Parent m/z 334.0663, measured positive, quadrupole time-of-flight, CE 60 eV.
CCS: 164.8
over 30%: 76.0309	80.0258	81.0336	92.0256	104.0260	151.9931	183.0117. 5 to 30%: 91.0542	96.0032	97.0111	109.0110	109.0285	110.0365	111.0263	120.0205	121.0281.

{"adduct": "[M+H]+", "formula": "C15H12FN3O3S", "smiles": "CS(=O)(=O)c1ccccc1C(=O)Nc1nc2c(F)cccc2[nH]1", "name": "N-(4-fluoro-1H-1,3-benzodiazol-2-yl)-2-methanesulfonylbenzamide"}
